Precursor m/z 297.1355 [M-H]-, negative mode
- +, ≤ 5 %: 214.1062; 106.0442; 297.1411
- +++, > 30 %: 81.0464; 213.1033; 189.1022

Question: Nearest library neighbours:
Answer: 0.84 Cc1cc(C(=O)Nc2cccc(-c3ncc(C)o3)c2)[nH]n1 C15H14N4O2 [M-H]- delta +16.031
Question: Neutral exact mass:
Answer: 298.1430
Question: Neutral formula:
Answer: C16H18N4O2
Question: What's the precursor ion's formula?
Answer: C16H17N4O2-
Question: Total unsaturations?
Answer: 10
Question: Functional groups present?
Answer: amide, benzene ring, pyrrolidine, pyrazole
Question: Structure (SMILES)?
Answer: Cc1cc(C(=O)Nc2cccc(C(=O)N3CCCC3)c2)[nH]n1
Question: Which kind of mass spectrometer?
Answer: Bruker timsTOF Pro 2
Question: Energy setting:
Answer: 40 eV
Question: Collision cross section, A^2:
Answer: 179.8
